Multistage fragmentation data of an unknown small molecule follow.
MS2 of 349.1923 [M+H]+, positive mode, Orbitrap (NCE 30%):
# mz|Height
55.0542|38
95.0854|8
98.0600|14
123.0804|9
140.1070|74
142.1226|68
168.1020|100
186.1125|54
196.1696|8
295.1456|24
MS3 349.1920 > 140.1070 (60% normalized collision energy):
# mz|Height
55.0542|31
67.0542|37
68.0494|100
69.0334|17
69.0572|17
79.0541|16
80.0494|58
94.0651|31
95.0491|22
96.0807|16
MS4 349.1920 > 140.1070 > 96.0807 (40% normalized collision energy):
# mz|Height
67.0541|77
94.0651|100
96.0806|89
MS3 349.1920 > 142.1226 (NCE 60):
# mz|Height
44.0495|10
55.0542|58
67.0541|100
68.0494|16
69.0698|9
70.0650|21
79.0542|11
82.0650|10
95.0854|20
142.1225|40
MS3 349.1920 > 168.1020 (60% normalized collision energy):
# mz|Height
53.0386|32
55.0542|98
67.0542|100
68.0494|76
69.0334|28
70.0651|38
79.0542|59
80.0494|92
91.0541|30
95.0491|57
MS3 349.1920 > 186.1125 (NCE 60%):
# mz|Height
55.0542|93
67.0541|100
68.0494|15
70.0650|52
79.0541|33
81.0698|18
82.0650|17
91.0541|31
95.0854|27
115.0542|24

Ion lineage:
C19H26FN2O3+ -(C11H12FNO2)-> C8H14NO+ -(C2H4O)-> C6H10N+
C19H26FN2O3+ -(C11H10FNO2)-> C8H16NO+
C19H26FN2O3+ -(C10H12FNO)-> C9H14NO2+
1. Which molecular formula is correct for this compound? C19H25FN2O3
2. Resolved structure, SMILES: C1COCC1C1CCN(C(=O)Nc2cc(F)ccc2OCC2CC2)C1
